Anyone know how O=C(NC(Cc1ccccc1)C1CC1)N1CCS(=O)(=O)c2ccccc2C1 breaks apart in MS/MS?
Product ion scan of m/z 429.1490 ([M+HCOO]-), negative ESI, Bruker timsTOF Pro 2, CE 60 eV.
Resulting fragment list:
- Tall, > 30 %: 77.0389 [C6H5-] / 130.0657 [C9H8N-] / 132.0817 [C9H10N-]
- Medium, 5–30 %: 116.0498 [C8H6N-] / 141.0017 [C6H5O2S-] / 196.0417
- Short, ≤ 5 %: 78.9856 [CH3O2S-] / 149.0808 / 196.0491 / 197.0512
Collision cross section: 194.2
